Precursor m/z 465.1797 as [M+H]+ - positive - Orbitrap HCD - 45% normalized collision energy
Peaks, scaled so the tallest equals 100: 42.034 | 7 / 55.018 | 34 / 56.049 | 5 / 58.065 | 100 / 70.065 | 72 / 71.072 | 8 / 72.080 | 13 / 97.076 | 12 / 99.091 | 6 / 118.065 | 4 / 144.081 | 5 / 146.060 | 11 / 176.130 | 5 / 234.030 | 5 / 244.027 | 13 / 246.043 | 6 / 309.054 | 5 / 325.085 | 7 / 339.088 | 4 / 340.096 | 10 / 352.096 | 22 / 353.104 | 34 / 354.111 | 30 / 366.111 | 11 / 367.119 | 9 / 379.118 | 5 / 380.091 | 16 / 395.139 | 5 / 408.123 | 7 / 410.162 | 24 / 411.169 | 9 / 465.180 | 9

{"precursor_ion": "C24H26ClN6O2+", "fragments": "354.111 C18H17ClN5O+, 353.104 C21H13N4O2+, 70.065 C4H8N+, 58.065 C3H8N+, 55.018 C3H3O+", "formula": "C24H25ClN6O2", "rdbe": "15", "groups": "amide, tertiary amine, aniline nitrogen, benzene ring, piperazine, pyrimidine, aryl chloride", "smiles": "C=CC(=O)Nc1cccc(Oc2nc(Nc3ccc(N4CCN(C)CC4)cc3)ncc2Cl)c1"}
